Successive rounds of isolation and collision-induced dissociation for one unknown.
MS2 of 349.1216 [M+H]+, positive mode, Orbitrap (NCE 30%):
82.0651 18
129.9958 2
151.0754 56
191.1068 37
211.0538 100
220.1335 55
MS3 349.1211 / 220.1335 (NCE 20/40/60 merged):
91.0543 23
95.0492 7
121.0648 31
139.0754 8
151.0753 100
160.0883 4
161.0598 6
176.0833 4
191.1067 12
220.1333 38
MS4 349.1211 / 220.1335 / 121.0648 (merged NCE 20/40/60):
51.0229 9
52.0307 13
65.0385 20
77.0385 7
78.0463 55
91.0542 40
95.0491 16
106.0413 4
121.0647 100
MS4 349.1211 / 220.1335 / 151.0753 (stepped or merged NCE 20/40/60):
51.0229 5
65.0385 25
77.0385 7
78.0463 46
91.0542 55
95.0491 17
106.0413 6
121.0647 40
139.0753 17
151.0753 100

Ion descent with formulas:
C17H21N2O4S+, minus C4H3NO2S gives C13H18NO2+, minus C5H9NO gives C8H9O+
C17H21N2O4S+, minus C4H3NO2S gives C13H18NO2+, minus C4H7N gives C9H11O2+
Question: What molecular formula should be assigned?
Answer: C17H20N2O4S
Question: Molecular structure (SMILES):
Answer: COc1ccc(C2CCCN2Cc2nc(C(=O)O)cs2)c(OC)c1
